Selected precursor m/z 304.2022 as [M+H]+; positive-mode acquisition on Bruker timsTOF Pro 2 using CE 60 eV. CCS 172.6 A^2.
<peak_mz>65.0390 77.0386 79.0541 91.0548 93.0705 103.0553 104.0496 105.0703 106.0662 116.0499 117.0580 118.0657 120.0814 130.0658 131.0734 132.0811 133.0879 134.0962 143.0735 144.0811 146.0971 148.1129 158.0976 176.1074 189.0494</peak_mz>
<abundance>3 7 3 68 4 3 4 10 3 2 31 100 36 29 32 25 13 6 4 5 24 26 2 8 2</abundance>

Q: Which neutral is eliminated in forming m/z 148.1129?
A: C7H12N2O2
Q: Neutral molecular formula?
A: C17H25N3O2
Q: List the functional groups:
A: aniline nitrogen, urea, benzene ring, morpholine
Q: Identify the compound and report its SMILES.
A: CN(Cc1ccccc1N1CCOCC1)C(=O)NCC1CC1
